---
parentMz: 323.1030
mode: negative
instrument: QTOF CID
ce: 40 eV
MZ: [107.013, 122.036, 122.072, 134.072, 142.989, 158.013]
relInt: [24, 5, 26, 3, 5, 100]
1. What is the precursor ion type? [M-H]-
2. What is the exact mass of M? 324.1102
3. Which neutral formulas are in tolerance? C13H17ClN6O2 (+0.4 ppm), C16H15F3N2O2 (+5.3 ppm), C14H26ClO2PS (+7.1 ppm); 61 CHNOPSFCl formulas within 10 ppm
4. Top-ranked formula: C13H17ClN6O2
5. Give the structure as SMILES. COc1ncc(Cl)c(NCC2CCOC2c2nnc(C)[nH]2)n1
